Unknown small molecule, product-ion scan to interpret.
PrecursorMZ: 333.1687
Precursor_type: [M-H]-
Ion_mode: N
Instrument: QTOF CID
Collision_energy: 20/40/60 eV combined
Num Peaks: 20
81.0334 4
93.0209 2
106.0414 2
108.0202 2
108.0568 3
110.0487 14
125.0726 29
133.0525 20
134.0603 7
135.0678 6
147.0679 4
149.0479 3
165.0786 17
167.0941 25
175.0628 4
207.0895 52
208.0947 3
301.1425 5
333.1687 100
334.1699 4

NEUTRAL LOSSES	CH4O (methanol) to 301.1425
FORMULA	C15H22N6O3
GROUPS	amide; methoxy; pyrrolidine; pyrazole
SMILES	C(Oc1c(C)nn(C)c1C)C(=O)N1CC(OC)CC1c1ncn[nH]1
